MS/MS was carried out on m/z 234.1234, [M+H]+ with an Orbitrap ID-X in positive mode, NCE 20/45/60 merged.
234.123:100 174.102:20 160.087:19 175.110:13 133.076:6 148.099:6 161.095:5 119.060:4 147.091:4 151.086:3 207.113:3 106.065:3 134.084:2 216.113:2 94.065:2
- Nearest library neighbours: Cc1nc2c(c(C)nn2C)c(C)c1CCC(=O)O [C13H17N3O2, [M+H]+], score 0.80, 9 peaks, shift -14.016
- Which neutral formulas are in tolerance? C12H15N3O2 (-1.3 ppm), C7H16ClN7 (+2.4 ppm), C7H15F4N3O (+4.3 ppm)
- Which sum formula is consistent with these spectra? C12H15N3O2
- Functional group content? carboxylic acid, pyrazole, pyrimidine
- Output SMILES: Cc1cc2nc(C)c(CCC(=O)O)c(C)n2n1
